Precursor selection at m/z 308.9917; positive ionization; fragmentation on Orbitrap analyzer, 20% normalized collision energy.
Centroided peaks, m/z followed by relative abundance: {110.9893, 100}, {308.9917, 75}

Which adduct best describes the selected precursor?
[M+H]+
What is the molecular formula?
C13H9ClN2OS2
Inferred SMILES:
Cc1cc(Cl)cc2sc(NC(=O)c3cccs3)nc12
